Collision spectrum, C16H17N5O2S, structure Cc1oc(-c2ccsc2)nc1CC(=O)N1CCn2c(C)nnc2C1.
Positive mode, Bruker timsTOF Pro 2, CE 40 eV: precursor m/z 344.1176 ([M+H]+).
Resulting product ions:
139.0983 100.0 "C6H11N4+"
178.0328 73.3 "C9H8NOS+"
96.0557 20.8 "C4H6N3+"
110.0063 19.1
206.0274 17.0 "C10H8NO2S+"
138.0903 13.1
110.9901 12.2
